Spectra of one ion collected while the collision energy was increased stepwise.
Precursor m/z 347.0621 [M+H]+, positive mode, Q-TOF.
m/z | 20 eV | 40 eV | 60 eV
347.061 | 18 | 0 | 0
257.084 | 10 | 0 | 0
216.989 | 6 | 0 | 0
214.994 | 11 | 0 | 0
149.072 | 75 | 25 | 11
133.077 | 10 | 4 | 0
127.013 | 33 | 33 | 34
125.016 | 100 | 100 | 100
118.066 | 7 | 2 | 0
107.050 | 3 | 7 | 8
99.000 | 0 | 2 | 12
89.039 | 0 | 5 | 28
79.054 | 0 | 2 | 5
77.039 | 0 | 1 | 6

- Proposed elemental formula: C17H15ClN2O2S
- Propose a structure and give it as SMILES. Cc1ccccc1-c1noc(CS(=O)Cc2cccc(Cl)c2)n1
